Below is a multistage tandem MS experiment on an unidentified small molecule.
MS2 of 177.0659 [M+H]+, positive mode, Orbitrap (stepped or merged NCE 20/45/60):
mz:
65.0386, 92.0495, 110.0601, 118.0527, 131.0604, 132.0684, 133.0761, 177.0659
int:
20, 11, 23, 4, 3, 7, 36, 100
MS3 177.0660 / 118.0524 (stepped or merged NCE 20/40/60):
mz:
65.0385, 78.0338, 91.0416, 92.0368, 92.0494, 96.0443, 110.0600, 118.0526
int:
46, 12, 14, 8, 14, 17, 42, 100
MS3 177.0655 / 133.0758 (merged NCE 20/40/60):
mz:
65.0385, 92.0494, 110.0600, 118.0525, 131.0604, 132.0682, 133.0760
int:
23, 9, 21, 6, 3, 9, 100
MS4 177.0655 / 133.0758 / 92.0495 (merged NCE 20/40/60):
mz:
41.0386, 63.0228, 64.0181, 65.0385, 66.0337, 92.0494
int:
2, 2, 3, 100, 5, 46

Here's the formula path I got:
C9H9N2O2+, minus C2H3O2 gives C7H6N2+
C9H9N2O2+, minus CO2 gives C8H9N2+, minus C2H3N gives C6H6N+
Neutral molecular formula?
C9H8N2O2
In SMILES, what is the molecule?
Cc1ccn2c(C(=O)O)cnc2c1
